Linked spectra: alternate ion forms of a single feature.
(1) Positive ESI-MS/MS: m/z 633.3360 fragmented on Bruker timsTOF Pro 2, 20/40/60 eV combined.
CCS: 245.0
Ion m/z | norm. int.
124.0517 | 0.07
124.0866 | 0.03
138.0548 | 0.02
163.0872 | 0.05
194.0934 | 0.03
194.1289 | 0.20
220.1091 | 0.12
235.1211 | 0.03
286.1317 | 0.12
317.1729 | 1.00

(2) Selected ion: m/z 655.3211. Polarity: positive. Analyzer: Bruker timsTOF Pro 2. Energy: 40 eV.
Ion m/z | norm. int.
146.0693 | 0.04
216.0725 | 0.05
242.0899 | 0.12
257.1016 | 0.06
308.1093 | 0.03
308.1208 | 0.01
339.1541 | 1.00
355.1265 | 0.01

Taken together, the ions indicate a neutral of 316.1644 from 633.3360 as [2M+H]+, 316.1659 from 655.3211 as [2M+Na]+.
{"formula": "C15H20N6O2", "fragments": "from the [2M+H]+ precursor, 317.1729 C15H21N6O2+; 286.1317 C14H16N5O2+; 220.1091 C11H14N3O2+; 194.1289 C10H16N3O+; 124.0517 C5H6N3O+", "smiles": "CN1C(=O)CCC(C(=O)Nc2nccn2C)C1c1nccn1C"}
